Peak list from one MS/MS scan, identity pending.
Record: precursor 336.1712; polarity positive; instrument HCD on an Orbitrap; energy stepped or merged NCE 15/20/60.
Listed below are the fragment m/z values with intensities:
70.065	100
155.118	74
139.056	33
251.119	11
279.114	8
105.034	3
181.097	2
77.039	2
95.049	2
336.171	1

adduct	[M+H]+
formula	C17H22FN3O3
smiles	COc1ccc(CNC(=O)N2CCCC2C(=O)NC2CC2)cc1F
